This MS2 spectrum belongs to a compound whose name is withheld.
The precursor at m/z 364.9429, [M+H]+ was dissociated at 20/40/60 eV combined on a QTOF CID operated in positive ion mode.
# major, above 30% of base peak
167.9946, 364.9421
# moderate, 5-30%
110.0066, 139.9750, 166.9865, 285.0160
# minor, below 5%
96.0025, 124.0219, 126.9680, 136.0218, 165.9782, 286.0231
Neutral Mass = 363.9340
Precursor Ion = C14H10BrN2OS2+
Fragments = 286.0231 C14H10N2OS2+, 285.0160 C14H9N2OS2+, 167.9946 C7H6NS2+, 166.9865 C7H5NS2+, 165.9782 C7H4NS2+
Neutral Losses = Br (a bromine radical) to 286.0231; BrH (hydrogen bromide) to 285.0160
Formula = C14H9BrN2OS2
Rdbe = 11
Groups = amide; benzene ring; thiophene; thiazole; aryl bromide
Smiles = O=C(Nc1ccccc1Br)c1cnc(-c2cccs2)s1
